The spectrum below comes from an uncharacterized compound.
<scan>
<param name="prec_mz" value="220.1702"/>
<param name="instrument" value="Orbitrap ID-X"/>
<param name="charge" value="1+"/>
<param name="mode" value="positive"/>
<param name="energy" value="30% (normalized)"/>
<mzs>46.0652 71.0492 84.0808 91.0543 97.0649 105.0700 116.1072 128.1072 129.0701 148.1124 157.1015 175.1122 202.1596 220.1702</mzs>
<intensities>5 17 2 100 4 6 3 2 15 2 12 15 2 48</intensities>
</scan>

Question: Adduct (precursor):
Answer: [M+H]+
Question: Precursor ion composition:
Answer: C14H22NO+
Question: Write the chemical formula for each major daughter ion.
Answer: 175.1122 C12H15O+; 157.1015 C12H13+; 129.0701 C10H9+; 91.0543 C7H7+; 71.0492 C4H7O+
Question: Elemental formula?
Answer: C14H21NO
Question: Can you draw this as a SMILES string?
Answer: C(Cc1ccccc1)(NCC)C1CCCO1
Question: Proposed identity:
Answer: Zylofuramine
